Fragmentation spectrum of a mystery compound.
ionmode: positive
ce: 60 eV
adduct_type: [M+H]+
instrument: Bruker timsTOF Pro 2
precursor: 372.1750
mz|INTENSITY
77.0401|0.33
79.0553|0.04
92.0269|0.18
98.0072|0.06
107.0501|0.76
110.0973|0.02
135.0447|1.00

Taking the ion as [M+H]+, the neutral mass is 372.1750 - 1.0073 = 371.1677 Da.
69 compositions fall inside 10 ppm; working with C20H25N3O2S (+2.6 ppm; RDBE 10).
Key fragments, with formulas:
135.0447 C8H7O2+, loss of C12H19N3S; methylenedioxybenzyl or methoxybenzoyl
107.0501 C7H7O+, loss of C13H19N3OS
98.0072 C4H4NS+, loss of C16H22N2O2
79.0553 C6H7+, loss of C14H19N3O2S
77.0401 C6H5+, loss of C14H21N3O2S; phenyl
Candidate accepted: COc1cccc(C(=O)N2CCC3(CC2)CC3N(C)Cc2nccs2)c1, C20H25N3O2S.
